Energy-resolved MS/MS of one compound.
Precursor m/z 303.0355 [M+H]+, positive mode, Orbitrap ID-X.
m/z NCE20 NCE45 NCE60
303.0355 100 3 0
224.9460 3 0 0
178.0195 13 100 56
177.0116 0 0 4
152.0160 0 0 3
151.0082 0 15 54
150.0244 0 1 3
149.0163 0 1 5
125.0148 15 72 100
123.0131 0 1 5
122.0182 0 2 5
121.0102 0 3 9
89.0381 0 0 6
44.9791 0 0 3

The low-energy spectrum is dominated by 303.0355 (C15H12ClN2OS+), the high-energy spectrum by 125.0148 (C7H6Cl+).
1. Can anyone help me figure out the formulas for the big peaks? 178.0195 C8H6N2OS+; 125.0148 C7H6Cl+
2. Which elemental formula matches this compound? C15H11ClN2OS
3. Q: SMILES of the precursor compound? O=c1c2ccccc2[nH]c(=S)n1Cc1ccccc1Cl
